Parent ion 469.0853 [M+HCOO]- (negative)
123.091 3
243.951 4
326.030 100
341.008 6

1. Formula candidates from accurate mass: C19H22Cl2N4OS (-4.8 ppm), C13H22ClN6O4PS (+5.1 ppm), C18H24ClF2O3PS (+7.2 ppm), C18H18F2N4O2S2 (+7.5 ppm); 281 CHNOPSFCl formulas within 10 ppm
2. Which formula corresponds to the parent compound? C19H22Cl2N4OS
3. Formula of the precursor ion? C20H23Cl2N4O3S-
4. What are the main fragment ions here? 326.030 C14H14Cl2N3S-; 243.951 C8H4Cl2N3S-
5. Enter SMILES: c1(SCC(=O)NC2CC2)nnc(-c2ccc(Cl)cc2Cl)n1C1CCCCC1
6. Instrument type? Bruker timsTOF Pro 2
7. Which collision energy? 40 eV
8. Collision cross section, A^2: 203.6
